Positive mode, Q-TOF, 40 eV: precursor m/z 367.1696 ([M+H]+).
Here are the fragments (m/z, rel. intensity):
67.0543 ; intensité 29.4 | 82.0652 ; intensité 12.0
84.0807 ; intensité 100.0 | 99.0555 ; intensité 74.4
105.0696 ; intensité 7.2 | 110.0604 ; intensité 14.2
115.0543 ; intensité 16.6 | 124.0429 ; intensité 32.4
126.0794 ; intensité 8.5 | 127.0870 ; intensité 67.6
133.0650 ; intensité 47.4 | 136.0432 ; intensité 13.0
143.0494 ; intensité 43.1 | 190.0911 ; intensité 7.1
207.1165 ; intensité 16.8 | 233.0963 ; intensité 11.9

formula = C18H26N2O4S
precursor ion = C18H27N2O4S+
fragments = 207.1165 C8H19N2O2S+; 143.0494 C10H7O+; 133.0650 C9H9O+; 127.0870 C6H11N2O+; 124.0429 C3H10NO2S+; 115.0543 C9H7+; 84.0807 C5H10N+; 67.0543 C5H7+
smiles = CCCS(=O)(=O)NC1CCN(C(=O)C2(O)Cc3ccccc3C2)CC1
name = N-[1-(2-hydroxy-2,3-dihydro-1H-indene-2-carbonyl)piperidin-4-yl]propane-1-sulfonamide
